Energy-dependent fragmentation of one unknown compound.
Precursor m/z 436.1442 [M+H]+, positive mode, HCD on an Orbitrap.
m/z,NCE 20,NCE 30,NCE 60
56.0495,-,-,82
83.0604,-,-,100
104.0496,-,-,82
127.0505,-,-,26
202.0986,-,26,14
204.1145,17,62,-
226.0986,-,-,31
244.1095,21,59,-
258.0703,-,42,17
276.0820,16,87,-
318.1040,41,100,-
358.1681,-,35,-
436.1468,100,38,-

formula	C22H21N5O3S
smiles	Cc1c(NC(=O)CSc2nnc(Cc3ccccc3)o2)c(=O)n(-c2ccccc2)n1C
